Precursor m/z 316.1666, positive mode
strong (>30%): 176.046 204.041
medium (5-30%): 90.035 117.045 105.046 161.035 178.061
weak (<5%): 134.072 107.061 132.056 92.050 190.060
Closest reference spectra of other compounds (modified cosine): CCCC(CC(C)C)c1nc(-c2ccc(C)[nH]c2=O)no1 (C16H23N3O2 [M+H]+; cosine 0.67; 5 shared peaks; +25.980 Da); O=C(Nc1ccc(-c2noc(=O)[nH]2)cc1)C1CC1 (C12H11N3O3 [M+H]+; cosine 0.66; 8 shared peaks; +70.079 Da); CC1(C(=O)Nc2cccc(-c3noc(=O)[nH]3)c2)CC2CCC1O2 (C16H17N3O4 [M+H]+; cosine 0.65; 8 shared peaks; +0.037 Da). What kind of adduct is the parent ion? [M+H-H2O]+. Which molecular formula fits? C17H23N3O4. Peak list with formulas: 204.041 C9H6N3O3+, 178.061 C8H8N3O2+, 176.046 C8H6N3O2+, 161.035 C8H5N2O2+, 134.072 C7H8N3+, 132.056 C7H6N3+, 117.045 C7H5N2+, 90.035 C6H4N+. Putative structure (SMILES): N(C(=O)CC(O)(CCC)CCC)c1cccc(-c2noc(=O)[nH]2)c1. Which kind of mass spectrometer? Bruker timsTOF Pro 2. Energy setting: 40 eV. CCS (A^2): 189.6.
